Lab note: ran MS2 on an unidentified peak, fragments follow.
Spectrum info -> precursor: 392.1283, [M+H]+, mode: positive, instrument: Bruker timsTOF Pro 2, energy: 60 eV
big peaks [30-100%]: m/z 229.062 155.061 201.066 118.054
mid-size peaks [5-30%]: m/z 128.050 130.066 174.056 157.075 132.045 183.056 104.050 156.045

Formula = C18H21N3O5S
Smiles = CCN(C(=O)c1ccc(-n2ncc(C(=O)O)c2C)cc1)C1CCS(=O)(=O)C1
